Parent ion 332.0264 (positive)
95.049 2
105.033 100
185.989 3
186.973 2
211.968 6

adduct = [M+H]+
formula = C15H10ClN3O2S
smiles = O=C(CSc1nc(=O)n2cc(Cl)ccc2n1)c1ccccc1
name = 7-chloro-2-[(2-oxo-2-phenylethyl)sulfanyl]-4H-pyrido[1,2-a][1,3,5]triazin-4-one
instrument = Orbitrap ID-X
collision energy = NCE 30
